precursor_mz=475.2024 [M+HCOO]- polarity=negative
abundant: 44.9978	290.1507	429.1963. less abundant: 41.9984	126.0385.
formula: C22H30N4O3S
fragments: 429.1963 C22H29N4O3S-; 290.1507 C15H20N3O3-; 126.0385 C6H8NS-; 41.9984 CNO-
neutral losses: CH2O2 (formic acid from the adduct) to 429.1963
smiles: Cc1ccc(C(CN2CCOCC2)NC(=O)C(=O)NCCc2sc(C)nc2C)cc1
instrument: Orbitrap ID-X, MSn scans merged into one pseudo-MS2
collision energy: merged NCE 15/20/40/60
